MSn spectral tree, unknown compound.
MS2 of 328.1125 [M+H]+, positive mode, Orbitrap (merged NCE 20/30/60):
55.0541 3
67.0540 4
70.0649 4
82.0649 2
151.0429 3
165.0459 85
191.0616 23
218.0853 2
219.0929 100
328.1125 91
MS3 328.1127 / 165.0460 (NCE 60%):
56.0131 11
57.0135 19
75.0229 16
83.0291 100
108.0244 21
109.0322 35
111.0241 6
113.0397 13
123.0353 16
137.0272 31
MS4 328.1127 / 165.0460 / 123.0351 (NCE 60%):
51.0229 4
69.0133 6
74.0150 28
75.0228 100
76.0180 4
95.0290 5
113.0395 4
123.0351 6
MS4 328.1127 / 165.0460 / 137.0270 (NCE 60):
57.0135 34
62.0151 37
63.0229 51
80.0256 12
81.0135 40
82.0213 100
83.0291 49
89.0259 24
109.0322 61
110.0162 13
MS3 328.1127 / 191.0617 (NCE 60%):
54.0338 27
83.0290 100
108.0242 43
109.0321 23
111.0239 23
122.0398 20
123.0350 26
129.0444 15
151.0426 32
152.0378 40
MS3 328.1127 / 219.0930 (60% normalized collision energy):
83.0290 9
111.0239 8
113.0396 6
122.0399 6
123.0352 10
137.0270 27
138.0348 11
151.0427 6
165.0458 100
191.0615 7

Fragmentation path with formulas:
C14H19FN3O3S+, minus C6H13NO2S gives C8H6FN2O+, minus C2H2O gives C6H4FN2+
C14H19FN3O3S+, minus C6H13NO2S gives C8H6FN2O+, minus CH2N gives C7H4FNO+
C14H19FN3O3S+, minus C4H11NO2S gives C10H8FN2O+
C14H19FN3O3S+, minus C2H7NO2S gives C12H12FN2O+
Molecular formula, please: C14H18FN3O3S. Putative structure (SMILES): CN(C1CCN(c2nc3ccc(F)cc3o2)CC1)S(C)(=O)=O.
